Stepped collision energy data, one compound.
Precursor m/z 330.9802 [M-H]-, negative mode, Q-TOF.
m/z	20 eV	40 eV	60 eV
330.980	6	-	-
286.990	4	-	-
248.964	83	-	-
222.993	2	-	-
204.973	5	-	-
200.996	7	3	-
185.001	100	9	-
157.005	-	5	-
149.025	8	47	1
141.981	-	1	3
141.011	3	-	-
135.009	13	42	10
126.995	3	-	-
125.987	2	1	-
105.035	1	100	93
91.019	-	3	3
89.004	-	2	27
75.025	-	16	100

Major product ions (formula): 248.964 C8H6ClO5S-, 185.001 C8H6ClO3-, 149.025 C8H5O3-, 135.009 C7H3O3-, 105.035 C7H5O-
Write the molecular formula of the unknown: C11H9ClN2O6S
Annotation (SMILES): COc1cc(S(=O)(=O)Nc2cnoc2)c(Cl)cc1C(=O)O
